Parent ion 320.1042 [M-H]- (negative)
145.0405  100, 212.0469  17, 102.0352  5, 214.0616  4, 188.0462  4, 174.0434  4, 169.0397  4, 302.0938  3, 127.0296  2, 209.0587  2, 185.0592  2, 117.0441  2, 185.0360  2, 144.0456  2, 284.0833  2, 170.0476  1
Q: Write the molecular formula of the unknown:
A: C18H15N3O3
Q: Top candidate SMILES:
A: c12ccccc1OCC(NC(=O)c1n[nH]c(=O)c3ccccc13)C2
Q: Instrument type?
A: Bruker timsTOF Pro 2
Q: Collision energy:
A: 40 eV
Q: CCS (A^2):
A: 181.3
